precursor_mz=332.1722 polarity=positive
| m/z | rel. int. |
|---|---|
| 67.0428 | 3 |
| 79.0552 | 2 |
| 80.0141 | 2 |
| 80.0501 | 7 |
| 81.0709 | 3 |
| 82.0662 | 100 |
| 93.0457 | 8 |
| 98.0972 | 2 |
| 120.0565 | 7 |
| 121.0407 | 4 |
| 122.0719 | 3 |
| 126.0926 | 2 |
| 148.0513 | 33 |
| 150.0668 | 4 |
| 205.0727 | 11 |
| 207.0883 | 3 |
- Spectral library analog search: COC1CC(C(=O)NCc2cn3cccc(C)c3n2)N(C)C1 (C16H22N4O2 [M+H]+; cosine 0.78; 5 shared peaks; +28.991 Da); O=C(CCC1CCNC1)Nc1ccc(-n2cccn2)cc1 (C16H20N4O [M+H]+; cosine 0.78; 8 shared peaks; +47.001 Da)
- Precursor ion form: [M+H]+
- Theoretical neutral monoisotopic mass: 331.1644
- Formulas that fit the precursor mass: C16H21N5O3 (+1.5 ppm), C13H28ClF2N3S (-3.4 ppm), C14H26N3O4P (-3.5 ppm), C11H27FN3O5P (-7.0 ppm); 35 CHNOPSFCl formulas within 10 ppm
- What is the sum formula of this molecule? C16H21N5O3
- Report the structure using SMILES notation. Cn1c(=O)c2cc(NC(=O)CCC3CCNC3)cnc2n(C)c1=O
- Instrument: Bruker timsTOF Pro 2
- Energy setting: 60 eV
- Collision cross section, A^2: 188.4
